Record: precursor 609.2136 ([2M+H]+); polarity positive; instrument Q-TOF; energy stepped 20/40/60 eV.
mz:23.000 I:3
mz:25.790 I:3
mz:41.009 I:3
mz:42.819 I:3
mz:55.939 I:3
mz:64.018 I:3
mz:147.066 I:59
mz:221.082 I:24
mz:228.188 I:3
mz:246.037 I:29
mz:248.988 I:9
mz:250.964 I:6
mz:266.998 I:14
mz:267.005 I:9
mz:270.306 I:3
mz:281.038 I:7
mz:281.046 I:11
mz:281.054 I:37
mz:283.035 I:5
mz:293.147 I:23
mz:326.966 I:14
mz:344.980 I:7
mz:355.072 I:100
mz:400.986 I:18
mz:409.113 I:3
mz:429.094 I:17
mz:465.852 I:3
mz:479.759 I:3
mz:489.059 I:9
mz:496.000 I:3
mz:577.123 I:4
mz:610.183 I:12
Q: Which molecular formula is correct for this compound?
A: C11H20N4O2S2
Q: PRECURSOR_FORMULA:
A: C22H41N8O4S4+
Q: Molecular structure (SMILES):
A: n1cc(S(N)(=O)=O)sc1N1CCC(NC(C)C)CC1
